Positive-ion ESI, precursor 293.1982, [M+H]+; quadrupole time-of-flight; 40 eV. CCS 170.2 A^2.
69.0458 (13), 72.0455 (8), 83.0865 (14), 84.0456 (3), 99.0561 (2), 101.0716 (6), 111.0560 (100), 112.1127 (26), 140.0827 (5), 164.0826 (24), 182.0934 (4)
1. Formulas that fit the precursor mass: C12H25FN4O3 (-0.5 ppm), C8H24N10S (+1.1 ppm), C15H24N4O2 (+3.4 ppm), C15H32OS2 (+5.0 ppm), C10H25ClN8 (+6.3 ppm); 11 CHNOPSFCl formulas within 10 ppm
2. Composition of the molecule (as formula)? C15H24N4O2
3. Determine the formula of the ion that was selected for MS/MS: C15H25N4O2+
4. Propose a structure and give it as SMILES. O=C(NCCc1nc(C)no1)C1CN(C2CCCCC2)C1
5. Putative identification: 1-cyclohexyl-N-[2-(3-methyl-1,2,4-oxadiazol-5-yl)ethyl]azetidine-3-carboxamide
